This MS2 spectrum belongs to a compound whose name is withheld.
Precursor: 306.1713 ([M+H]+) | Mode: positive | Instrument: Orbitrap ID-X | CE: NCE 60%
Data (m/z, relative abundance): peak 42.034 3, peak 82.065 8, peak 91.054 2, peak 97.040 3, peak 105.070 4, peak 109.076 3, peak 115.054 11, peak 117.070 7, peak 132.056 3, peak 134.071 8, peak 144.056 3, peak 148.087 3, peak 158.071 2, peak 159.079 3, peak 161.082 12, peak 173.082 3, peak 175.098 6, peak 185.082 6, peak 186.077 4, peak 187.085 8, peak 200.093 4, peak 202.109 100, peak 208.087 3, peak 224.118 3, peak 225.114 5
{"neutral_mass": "305.1640", "precursor_ion": "C18H20N5+", "fragments": "202.109 C10H12N5+; 161.082 C8H9N4+; 115.054 C9H7+", "formula": "C18H19N5", "rdbe": "12", "smiles": "Cc1cc(C)n(-c2nccnc2N2CCc3ccccc3C2)n1"}
